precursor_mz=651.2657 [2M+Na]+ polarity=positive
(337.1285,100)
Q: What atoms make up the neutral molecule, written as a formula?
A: C16H18N4O3
Q: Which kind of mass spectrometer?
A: Bruker timsTOF Pro 2
Q: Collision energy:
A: 40 eV
Q: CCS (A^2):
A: 242.3
